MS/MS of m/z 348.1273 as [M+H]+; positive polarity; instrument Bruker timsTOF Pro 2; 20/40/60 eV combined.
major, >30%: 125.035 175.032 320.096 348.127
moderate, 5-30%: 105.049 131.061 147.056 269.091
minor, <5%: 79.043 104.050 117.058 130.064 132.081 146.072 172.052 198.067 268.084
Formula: C16H15F2N5O2
Smiles: Cn1nc(-c2nc(C3(c4ccncc4)CCC3)no2)cc1OC(F)F
